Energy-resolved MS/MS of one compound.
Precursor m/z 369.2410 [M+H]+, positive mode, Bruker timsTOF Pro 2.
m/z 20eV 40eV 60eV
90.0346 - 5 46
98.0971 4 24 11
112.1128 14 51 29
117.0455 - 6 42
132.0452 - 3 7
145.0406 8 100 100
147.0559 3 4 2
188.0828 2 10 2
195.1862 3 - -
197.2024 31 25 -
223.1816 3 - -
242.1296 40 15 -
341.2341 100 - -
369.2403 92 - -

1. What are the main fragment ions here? 197.2024 C12H25N2+; 112.1128 C7H14N+; 98.0971 C6H12N+; 90.0346 C6H4N+
2. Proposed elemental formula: C20H28N6O
3. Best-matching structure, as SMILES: O=C(c1ccccc1-n1cnnn1)N1CCCC(CN2CCCCCC2)C1
